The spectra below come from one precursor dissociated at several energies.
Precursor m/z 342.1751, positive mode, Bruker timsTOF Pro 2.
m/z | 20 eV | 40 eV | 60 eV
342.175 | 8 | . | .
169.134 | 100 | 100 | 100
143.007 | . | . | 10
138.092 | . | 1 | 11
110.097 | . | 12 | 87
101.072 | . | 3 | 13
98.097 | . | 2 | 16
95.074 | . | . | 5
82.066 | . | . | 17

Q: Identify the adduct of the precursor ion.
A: [M+H]+
Q: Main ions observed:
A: 169.134 C9H17N2O+; 138.092 C8H12NO+; 110.097 C7H12N+; 101.072 C4H9N2O+; 98.097 C6H12N+; 82.066 C5H8N+
Q: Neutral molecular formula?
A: C17H25ClFN3O
Q: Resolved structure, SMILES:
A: CNC(=O)CN1CCC(CN(C)Cc2cc(F)ccc2Cl)CC1
